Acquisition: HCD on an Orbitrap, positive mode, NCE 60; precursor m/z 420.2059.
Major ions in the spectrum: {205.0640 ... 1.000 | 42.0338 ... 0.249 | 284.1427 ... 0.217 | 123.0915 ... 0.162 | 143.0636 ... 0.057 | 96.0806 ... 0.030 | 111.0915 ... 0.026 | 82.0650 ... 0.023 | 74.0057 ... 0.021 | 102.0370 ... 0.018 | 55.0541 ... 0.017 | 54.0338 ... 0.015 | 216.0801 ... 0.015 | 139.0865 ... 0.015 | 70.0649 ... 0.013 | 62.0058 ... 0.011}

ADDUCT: [M+H]+
FORMULA: C20H29N5O3S
SMILES: CC(C)c1nc(S(=O)(=O)N2CCC(COc3cc4c(nn3)CCC4)CC2)cn1C
